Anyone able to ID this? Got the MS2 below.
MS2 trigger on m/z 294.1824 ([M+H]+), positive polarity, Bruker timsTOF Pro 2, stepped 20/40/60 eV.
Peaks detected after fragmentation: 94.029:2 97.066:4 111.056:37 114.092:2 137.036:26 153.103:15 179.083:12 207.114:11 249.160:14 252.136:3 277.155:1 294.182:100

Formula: C15H23N3O3
Smiles: CCCOc1cncc(NC(=O)C(N)C2CCOCC2)c1
